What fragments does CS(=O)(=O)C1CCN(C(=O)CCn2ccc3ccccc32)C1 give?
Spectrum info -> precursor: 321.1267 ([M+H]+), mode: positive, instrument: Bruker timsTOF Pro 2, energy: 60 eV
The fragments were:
77.0391 9 [C6H5+], 84.0449 2 [C4H6NO+], 103.0547 17, 128.0498 5 [C9H6N+], 130.0654 100 [C9H8N+]
CCS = 165.9
